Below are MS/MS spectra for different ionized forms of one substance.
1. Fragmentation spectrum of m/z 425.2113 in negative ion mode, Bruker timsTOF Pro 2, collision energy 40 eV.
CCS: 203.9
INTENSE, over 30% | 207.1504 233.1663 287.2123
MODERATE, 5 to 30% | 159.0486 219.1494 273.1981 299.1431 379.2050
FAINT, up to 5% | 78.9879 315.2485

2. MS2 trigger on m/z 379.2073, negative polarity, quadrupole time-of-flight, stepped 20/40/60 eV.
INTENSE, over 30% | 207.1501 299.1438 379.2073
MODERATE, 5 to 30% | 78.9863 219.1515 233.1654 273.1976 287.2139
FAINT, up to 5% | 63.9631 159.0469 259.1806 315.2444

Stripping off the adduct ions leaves 380.2131 from 425.2113 as [M+HCOO]-, 380.2146 from 379.2073 as [M-H]-.
Q: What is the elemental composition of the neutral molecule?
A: C20H32N2O3S
Q: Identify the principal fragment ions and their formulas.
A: from the [M+HCOO]- precursor, 379.2050 C20H31N2O3S-; 299.1431 C14H23N2O3S-; 287.2123 C18H27N2O-; 233.1663 C14H21N2O-; 207.1504 C12H19N2O-
Q: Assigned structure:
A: O=C(CN1CCS(=O)(=O)CC1C1CCC1)NC1C2CC3CC(C2)CC1C3
